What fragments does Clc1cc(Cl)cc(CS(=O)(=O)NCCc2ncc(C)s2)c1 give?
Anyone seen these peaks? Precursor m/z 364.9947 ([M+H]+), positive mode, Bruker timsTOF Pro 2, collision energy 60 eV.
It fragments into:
above 30% of base peak	158.977
5-30%	89.040 123.001 124.008
below 5%	99.001 113.030 114.038 132.962
